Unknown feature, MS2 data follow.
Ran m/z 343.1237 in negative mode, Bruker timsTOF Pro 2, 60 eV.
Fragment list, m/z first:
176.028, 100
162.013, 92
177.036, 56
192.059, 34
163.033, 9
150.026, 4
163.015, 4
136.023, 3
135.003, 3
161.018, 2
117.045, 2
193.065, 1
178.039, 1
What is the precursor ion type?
[M-H]-
Which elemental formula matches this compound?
C17H20N4O2S
SMILES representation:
CCc1cc2c(N(C)Cc3c[nH]c(C)c(OC)c3=O)ncnc2s1
